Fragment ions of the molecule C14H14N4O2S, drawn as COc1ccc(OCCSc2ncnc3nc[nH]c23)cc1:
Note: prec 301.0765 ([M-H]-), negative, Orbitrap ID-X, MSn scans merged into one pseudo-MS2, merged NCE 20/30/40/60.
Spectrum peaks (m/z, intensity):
mass: 57.9756,65.0144,66.0097,81.9757,90.0098,92.0254,108.0217,117.0208,118.0286,119.0364,123.0446,123.9975,150.0006,151.0084,177.0238
I: 12,12,10,5,23,31,72,26,3,6,5,10,2,100,52
annotation: -,-,-,-,-,-,C6H4O2-,C5HN4-,C5H2N4-,C5H3N4-,C7H7O2-,-,C5H2N4S-,C5H3N4S-,C7H5N4S-
